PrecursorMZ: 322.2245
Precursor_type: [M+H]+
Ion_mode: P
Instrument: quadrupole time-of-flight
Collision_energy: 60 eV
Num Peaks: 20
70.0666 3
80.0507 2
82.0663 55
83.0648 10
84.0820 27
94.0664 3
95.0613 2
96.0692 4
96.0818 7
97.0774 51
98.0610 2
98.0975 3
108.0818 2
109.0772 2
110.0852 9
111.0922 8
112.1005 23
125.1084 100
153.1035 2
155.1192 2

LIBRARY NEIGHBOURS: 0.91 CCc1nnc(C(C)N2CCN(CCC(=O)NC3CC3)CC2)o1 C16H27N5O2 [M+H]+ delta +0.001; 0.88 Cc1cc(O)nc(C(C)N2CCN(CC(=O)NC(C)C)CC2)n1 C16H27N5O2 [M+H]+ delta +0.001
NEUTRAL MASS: 321.2165
FORMULA: C16H27N5O2
PRECURSOR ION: C16H28N5O2+
SMILES: CCc1nnc(C(C)N2CCN(CC(=O)N3CCCC3)CC2)o1
